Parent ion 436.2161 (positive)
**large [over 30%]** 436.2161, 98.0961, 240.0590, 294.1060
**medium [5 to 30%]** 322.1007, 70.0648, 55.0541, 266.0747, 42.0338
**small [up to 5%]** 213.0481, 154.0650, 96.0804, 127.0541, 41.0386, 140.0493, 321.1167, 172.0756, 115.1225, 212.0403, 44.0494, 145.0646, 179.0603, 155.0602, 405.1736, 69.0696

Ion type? [M+H]+. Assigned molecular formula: C24H29N5OS. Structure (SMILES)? CN1CCC(NC(=O)C2CCN(c3nc4ccc(-c5ccccc5)nc4s3)CC2)CC1. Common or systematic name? N-(1-METHYLPIPERIDIN-4-YL)-1-{5-PHENYL-[1,3]THIAZOLO[5,4-B]PYRIDIN-2-YL}PIPERIDINE-4-CARBOXAMIDE. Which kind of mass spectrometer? Orbitrap ID-X, MSn scans merged into one pseudo-MS2. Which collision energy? NCE 20/40/45/60 merged.
